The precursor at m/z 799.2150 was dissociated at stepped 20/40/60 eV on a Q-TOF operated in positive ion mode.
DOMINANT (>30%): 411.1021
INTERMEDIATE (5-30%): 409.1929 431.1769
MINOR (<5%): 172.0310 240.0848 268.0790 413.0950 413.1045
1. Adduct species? [2M+Na]+
2. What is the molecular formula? C16H24N2O5S2
3. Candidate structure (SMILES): Cc1csc(C(=O)O)c1S(=O)(=O)NC1CCN(C(=O)C(C)(C)C)CC1
